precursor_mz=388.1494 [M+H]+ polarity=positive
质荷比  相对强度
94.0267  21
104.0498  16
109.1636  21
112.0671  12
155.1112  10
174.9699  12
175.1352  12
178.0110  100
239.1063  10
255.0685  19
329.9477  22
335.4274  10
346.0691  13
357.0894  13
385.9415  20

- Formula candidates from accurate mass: C21H26NO2PS (-0.2 ppm), C20H22FN3O2S (+1.2 ppm), C10H23FN7O6P (-2.6 ppm), C18H27FNO3PS (-3.1 ppm); 109 CHNOPSFCl formulas within 10 ppm
- Formula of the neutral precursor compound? C20H22FN3O2S
- Which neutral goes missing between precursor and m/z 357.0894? C2H7
- Which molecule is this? N-{1-[(cyclopropylmethyl)carbamoyl]cyclopentyl}-2-(2-fluorophenyl)-1,3-thiazole-5-carboxamide
- 2D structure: O=C(NC1(C(=O)NCC2CC2)CCCC1)c1cnc(-c2ccccc2F)s1
- Instrument: Bruker timsTOF Pro 2
- Collision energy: stepped 20/40/60 eV
- CCS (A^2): 268.3
